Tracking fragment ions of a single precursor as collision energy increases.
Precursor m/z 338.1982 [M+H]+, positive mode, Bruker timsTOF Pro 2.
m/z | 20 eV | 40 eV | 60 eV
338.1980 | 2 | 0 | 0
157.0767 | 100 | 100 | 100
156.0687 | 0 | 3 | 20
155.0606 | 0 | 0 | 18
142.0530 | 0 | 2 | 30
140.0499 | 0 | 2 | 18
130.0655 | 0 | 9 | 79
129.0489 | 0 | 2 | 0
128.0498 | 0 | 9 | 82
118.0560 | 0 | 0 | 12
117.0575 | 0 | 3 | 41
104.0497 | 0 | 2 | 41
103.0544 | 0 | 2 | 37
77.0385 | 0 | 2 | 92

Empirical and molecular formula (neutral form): C19H23N5O. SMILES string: c1ccc(-n2cc(Cn3nccc3NCC3CCOCC3)cn2)cc1. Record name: N-[(oxan-4-yl)methyl]-1-[(1-phenyl-1H-pyrazol-4-yl)methyl]-1H-pyrazol-5-amine.
